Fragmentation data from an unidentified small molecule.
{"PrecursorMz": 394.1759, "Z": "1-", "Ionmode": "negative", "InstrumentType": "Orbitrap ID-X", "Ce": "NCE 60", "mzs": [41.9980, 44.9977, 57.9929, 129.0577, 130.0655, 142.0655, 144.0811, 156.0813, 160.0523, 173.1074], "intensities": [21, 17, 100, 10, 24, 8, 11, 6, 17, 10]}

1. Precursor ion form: [M+HCOO]-
2. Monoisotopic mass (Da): 349.1790
3. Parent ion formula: C22H24N3O4-
4. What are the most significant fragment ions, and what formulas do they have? 173.1074 C11H13N2-, 144.0811 C10H10N-, 142.0655 C10H8N-, 130.0655 C9H8N-, 129.0577 C9H7N-, 57.9929 CNO2-, 44.9977 CHO2-, 41.9980 CNO-
5. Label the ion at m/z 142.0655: C10H8N-
6. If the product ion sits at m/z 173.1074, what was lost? C11H11NO4
7. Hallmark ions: 41.9980 = cyanate
8. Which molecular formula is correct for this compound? C21H23N3O2
9. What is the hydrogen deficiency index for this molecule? 12
10. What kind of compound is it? Organoheterocyclic compounds > Indoles and derivatives > Tryptamines and derivatives
11. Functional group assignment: amide; secondary amine; benzene ring; indole
12. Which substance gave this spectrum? Panobinostat
13. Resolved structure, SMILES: Cc1[nH]c2ccccc2c1CCNCc1ccc(C=CC(=O)NO)cc1
